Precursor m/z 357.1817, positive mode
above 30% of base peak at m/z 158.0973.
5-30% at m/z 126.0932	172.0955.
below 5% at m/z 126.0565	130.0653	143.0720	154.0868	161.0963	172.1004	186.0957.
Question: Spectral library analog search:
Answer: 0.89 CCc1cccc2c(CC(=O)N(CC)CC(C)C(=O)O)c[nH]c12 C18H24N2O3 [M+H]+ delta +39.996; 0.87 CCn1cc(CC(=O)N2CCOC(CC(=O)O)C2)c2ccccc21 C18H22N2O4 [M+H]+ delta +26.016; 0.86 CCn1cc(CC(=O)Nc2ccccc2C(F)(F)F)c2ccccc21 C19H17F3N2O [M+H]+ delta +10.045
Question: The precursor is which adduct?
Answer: [M+H]+
Question: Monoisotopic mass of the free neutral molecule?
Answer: 356.1736
Question: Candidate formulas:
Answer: C20H24N2O4 (+2.3 ppm), C17H34ClFS2 (-8.5 ppm), C10H28N8O2S2 (-9.1 ppm), C17H26ClFN4O (-9.8 ppm); 58 CHNOPSFCl formulas within 10 ppm
Question: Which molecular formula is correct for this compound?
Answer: C20H24N2O4
Question: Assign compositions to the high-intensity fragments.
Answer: 158.0973 C11H12N+; 143.0720 C7H11O3+; 130.0653 C9H8N+; 126.0932 C7H12NO+
Question: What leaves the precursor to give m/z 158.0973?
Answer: C9H13NO4
Question: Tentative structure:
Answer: CCn1cc(CC(=O)N2CC3COCCC3(C(=O)O)C2)c2ccccc21
Question: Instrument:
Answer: Bruker timsTOF Pro 2
Question: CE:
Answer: 40 eV
Question: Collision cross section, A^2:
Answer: 188.3
